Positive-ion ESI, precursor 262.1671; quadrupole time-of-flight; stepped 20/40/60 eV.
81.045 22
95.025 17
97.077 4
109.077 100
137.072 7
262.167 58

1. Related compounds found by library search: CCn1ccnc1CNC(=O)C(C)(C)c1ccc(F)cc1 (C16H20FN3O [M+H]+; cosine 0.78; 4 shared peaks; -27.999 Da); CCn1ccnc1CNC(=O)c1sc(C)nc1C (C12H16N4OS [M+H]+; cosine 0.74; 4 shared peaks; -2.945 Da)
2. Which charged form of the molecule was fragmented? [M+H]+
3. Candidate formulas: C13H19N5O (+3.3 ppm), C12H24ClN3O (-3.7 ppm), C13H27NS2 (+5.1 ppm); 8 CHNOPSFCl formulas within 10 ppm
4. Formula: C13H19N5O
5. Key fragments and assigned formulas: 137.072 C7H9N2O+, 109.077 C6H9N2+, 97.077 C5H9N2+, 95.025 C4H3N2O+, 81.045 C4H5N2+
6. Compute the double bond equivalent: 7
7. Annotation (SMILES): CCn1ccnc1CNC(=O)c1ccn(C(C)C)n1
